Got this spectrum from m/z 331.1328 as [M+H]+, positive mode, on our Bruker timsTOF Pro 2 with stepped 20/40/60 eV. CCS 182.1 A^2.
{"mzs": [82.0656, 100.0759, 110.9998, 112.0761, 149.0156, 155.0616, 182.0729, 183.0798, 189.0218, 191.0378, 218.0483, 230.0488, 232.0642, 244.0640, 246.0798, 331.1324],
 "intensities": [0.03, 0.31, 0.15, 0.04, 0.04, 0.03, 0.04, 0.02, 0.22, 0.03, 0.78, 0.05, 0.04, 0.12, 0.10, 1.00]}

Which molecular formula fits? C17H19ClN4O. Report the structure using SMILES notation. OC1CCN(C2CN(c3ccc(-c4ccccc4Cl)nn3)C2)C1. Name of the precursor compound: (3R)-1-{1-[6-(2-chlorophenyl)pyridazin-3-yl]azetidin-3-yl}pyrrolidin-3-ol.
